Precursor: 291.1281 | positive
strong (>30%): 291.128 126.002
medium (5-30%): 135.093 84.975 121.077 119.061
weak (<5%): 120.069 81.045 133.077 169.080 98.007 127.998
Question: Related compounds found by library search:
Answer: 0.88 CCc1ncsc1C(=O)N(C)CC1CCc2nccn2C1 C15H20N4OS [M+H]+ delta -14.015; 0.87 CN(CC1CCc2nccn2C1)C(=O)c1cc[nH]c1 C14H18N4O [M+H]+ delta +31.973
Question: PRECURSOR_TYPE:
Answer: [M+H]+
Question: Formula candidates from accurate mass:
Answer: C8H17F3N4O4 (+2.2 ppm), C14H18N4OS (+2.4 ppm), C13H23ClN2OS (-3.9 ppm), C6H14F4N8O (-6.4 ppm), C13H22O5S (+7.0 ppm); 28 CHNOPSFCl formulas within 10 ppm
Question: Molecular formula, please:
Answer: C14H18N4OS
Question: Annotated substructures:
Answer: amide; imidazole
Question: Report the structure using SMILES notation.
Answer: Cc1nscc1C(=O)N(C)CC1CCc2nccn2C1
Question: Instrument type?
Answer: Bruker timsTOF Pro 2
Question: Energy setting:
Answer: stepped 20/40/60 eV
Question: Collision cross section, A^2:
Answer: 168.4
